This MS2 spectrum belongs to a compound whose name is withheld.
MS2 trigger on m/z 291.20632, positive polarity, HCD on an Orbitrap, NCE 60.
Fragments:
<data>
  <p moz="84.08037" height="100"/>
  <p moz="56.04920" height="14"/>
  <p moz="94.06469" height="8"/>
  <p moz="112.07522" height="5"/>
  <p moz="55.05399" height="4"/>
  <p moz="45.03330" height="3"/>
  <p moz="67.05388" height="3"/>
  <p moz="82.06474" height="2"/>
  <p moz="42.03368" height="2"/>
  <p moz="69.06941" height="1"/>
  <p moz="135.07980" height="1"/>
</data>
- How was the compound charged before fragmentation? [M+H]+
- What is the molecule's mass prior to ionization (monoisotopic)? 290.1994
- Proposed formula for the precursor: C17H27N2O2+
- Interpreted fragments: 112.07522 C6H10NO+, 94.06469 C6H8N+, 84.08037 C5H10N+, 56.04920 C3H6N+, 55.05399 C4H7+
- Interpret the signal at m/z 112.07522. C6H10NO+
- Which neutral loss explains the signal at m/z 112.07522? C11H17NO
- Structurally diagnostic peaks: 84.08037 = tetrahydropyridinium (piperidine type)
- Formula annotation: C17H26N2O2
- Unsaturation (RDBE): 6
- What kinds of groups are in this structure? amide, alcohol, aniline nitrogen, benzene ring, piperidine
- Give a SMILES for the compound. CCC(C)C(O)C(=O)N1CCCC(Nc2ccccc2)C1
